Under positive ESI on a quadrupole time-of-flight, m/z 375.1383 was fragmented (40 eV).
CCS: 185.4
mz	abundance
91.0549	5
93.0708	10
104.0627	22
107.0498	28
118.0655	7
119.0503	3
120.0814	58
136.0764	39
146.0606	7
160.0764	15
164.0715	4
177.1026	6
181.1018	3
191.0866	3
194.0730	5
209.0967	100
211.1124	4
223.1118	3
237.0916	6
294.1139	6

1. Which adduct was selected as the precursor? [M+H]+
2. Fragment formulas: 160.0764 C10H10NO+; 146.0606 C9H8NO+; 136.0764 C8H10NO+; 120.0814 C8H10N+; 118.0655 C8H8N+; 107.0498 C7H7O+; 104.0627 C8H8+; 93.0708 C7H9+
3. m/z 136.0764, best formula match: C8H10NO+
4. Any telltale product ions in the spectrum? 107.0498 = hydroxybenzyl, 91.0549 = benzyl/tropylium
5. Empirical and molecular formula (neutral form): C19H22N2O4S
6. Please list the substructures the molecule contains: amide, phenol, benzene ring
7. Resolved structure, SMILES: O=S(C)Cc1ccc(CNC(=O)CNC(=O)Cc2ccc(O)cc2)cc1
8. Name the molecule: 2-[2-(4-hydroxyphenyl)acetamido]-N-{[4-(methanesulfinylmethyl)phenyl]methyl}acetamide
